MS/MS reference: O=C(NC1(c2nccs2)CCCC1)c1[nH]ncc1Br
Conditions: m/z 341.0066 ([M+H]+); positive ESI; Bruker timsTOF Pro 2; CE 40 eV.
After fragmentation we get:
dominant (above 30% of base peak): m/z 152.0534 [C8H10NS+]
intermediate (5-30%): m/z 86.0059 [C3H4NS+], 172.9353 [C4H2BrN2O+]
minor (below 5%): m/z 124.0214 [C6H6NS+]
